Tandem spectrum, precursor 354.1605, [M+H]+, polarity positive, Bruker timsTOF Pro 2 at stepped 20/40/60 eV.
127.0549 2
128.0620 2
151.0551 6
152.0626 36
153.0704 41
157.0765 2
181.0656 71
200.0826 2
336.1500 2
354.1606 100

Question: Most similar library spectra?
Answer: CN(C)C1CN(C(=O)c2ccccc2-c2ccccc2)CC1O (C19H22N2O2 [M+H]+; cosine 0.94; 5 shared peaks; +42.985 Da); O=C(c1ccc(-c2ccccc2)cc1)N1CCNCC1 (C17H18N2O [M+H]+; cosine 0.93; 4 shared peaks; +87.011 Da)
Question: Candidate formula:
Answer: C23H19N3O
Question: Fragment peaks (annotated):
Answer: 181.0656 C13H9O+, 153.0704 C12H9+, 152.0626 C12H8+, 151.0551 C12H7+
Question: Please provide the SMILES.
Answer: Cc1n[nH]c(-c2ccccc2)c1NC(=O)c1ccc(-c2ccccc2)cc1
